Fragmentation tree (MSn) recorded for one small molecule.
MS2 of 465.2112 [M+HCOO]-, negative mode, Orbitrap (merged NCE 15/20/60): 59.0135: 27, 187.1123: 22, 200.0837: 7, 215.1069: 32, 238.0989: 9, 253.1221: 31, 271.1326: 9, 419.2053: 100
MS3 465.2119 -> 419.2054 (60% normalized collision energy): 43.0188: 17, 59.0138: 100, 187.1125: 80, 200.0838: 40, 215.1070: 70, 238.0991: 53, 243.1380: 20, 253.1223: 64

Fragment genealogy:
C24H33O9- -(CH2O2)-> C23H31O7-
What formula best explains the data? C23H32O7. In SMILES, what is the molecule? COC(=O)C1(C)CCC(O)C2(C)c3c(O)cc(C(C)C)cc3C(O)C(OC(C)=O)C12.
